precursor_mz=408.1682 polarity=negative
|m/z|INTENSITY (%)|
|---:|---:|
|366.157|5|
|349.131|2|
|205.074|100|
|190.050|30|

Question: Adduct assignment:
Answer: [M-H]-
Question: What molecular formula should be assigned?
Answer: C21H23N5O4
Question: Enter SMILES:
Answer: O=C(C)NC(CC(=O)Nc1cnc2c(c1)c(=O)n(C)c(=O)n2C)c1ccc(C)cc1
Question: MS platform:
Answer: Bruker timsTOF Pro 2
Question: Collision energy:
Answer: 40 eV
Question: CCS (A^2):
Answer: 207.3
